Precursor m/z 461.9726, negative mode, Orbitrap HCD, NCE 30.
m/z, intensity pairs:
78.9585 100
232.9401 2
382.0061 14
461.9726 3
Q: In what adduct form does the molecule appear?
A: [M-H]-
Q: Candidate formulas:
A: C12H10ClF3N3O9P (+0.8 ppm), C11H8ClF5N7O2PS (-1.7 ppm), C15H9ClF6NO5P (-2.7 ppm), C14H11Cl2F4N3O4S (+3.3 ppm), C15H11Cl2N3O10 (-4.9 ppm); 171 CHNOPSFCl formulas within 5 ppm
Q: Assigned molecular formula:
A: C15H9ClF6NO5P
Q: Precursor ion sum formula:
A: C15H8ClF6NO5P-
Q: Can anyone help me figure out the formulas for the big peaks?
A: 382.0061 C14H7F6NO3P-; 78.9585 O3P-
Q: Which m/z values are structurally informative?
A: 78.9585 = metaphosphate
Q: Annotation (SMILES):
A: O=C(Nc1cc(C(F)(F)F)cc(C(F)(F)F)c1)c1cc(Cl)ccc1OP(=O)(O)O
